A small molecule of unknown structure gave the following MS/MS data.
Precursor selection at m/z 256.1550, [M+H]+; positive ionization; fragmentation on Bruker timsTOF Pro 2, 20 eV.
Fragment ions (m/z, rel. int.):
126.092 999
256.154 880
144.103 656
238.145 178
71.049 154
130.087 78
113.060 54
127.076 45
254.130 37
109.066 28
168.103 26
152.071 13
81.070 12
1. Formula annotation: C13H21NO4
2. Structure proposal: O=C(CC1CCCO1)NC1CCC(C(=O)O)CC1
